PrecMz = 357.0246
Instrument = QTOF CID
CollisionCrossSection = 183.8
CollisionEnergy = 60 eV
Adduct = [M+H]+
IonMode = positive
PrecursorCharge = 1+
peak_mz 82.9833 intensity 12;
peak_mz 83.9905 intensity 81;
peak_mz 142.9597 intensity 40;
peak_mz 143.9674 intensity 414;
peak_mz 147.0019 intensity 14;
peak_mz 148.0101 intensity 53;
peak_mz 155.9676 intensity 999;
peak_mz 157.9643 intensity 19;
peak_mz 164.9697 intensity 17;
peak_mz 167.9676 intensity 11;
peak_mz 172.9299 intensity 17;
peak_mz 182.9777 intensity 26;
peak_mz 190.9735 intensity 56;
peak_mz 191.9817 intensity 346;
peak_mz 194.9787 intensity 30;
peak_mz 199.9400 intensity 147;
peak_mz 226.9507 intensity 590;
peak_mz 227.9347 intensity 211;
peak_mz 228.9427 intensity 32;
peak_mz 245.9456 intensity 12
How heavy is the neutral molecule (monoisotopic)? 356.0168. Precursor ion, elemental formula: C13H14ClN4O2S2+. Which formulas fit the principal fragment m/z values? 227.9347 C8H3ClNOS2+, 226.9507 C8H4ClN2S2+, 199.9400 C7H3ClNS2+, 190.9735 C8H3N2S2+, 83.9905 C3H2NS+. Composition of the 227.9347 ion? C8H3ClNOS2+. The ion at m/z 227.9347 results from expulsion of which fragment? C5H11N3O. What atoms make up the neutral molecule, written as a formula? C13H13ClN4O2S2. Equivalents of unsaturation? 9. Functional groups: amide; urea; pyrrolidine; thiophene; thiazole; aryl chloride. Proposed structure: c1(C(=O)NC2CCN(C(N)=O)C2)csc(-c2ccc(Cl)s2)n1.
